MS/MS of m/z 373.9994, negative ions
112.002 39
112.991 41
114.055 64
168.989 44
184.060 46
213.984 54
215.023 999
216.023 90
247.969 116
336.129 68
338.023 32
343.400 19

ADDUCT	[M-H]-
NEUTRAL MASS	375.0074
FORMULA	C13H14Cl2F3NO2S
RDBE	5
SMILES	O=C(CSCc1ccc(Cl)cc1Cl)NCCC(O)C(F)(F)F
INSTRUMENT	Bruker timsTOF Pro 2
COLLISION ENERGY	20/40/60 eV combined
CCS	185.8
